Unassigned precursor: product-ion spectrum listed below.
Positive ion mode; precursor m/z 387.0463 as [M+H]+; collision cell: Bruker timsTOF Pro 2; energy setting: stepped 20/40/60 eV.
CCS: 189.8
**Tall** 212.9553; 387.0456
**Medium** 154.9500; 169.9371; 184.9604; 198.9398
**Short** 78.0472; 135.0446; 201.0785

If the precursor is [M+H]+, then M = 387.0463 - 1.0073 = 386.0390 Da.
The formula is C17H15BrN4O2 (+3.1 ppm, RDBE 12).
My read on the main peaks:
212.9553 C8H6BrO2+, loss of C9H10N4
198.9398 C7H4BrO2+, loss of C10H12N4
184.9604 C7H6BrO+, loss of C10H10N4O
154.9500 C6H4Br+, loss of C11H12N4O2
135.0446 C8H7O2+, loss of C9H9BrN4; methylenedioxybenzyl or methoxybenzoyl
78.0472 C6H6+, loss of C11H10BrN4O2
What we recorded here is 2-bromo-5-methoxy-N-[3-(5-methyl-1H-1,2,4-triazol-3-yl)phenyl]benzamide, with formula C17H15BrN4O2 and SMILES COc1ccc(Br)c(C(=O)Nc2cccc(-c3n[nH]c(C)n3)c2)c1.
